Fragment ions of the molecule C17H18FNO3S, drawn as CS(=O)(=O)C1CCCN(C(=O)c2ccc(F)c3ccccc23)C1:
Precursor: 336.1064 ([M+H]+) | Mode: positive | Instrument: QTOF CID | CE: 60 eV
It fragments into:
mass = 90.0454,125.0398,128.0503,130.0752,145.0453,166.0213,173.0403
Abundance = 3,9,3,3,100,6,28
